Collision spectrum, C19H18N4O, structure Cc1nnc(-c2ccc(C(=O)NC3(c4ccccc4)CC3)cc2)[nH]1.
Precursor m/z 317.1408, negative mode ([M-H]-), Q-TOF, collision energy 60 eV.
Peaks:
#Mass I(rel)
88.033 3
114.035 9
115.031 48
142.041 8
157.065 100
183.068 6
